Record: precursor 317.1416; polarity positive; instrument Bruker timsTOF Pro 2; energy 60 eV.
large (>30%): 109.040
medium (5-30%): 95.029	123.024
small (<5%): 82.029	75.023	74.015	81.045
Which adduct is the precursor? [M+H]+. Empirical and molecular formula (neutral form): C16H17FN4O2. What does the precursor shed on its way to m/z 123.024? C9H14N4O. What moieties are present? amide, benzene ring, piperazine, pyrazole, aryl fluoride. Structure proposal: Cn1cc(C(=O)N2CCN(C(=O)c3cccc(F)c3)CC2)cn1.
